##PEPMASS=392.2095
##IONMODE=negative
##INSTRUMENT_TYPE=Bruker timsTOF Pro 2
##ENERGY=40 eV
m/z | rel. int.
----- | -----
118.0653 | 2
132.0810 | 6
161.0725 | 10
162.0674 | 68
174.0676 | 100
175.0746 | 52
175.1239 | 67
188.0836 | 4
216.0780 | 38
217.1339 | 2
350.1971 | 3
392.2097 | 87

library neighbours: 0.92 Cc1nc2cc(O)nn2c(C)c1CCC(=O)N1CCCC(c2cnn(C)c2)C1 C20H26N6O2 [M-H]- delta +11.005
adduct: [M-H]-
neutral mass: 393.2165
candidate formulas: C22H27N5O2 (+0.8 ppm), C17H30F3N5S (-1.6 ppm), C20H26F3N5 (+7.0 ppm), C16H31F4NO5 (+7.5 ppm); 45 CHNOPSFCl formulas within 10 ppm
formula: C22H27N5O2
fragments: 216.0780 C11H10N3O2-, 188.0836 C10H10N3O-, 175.1239 C11H15N2-, 174.0676 C9H8N3O-, 162.0674 C8H8N3O-, 161.0725 C9H9N2O-, 132.0810 C9H10N-
smiles: Cc1ccccc1N1CCN(C(=O)CCc2c(C)nc3cc(O)nn3c2C)CC1
name: 3-{2-hydroxy-5,7-dimethylpyrazolo[1,5-a]pyrimidin-6-yl}-1-[4-(2-methylphenyl)piperazin-1-yl]propan-1-one
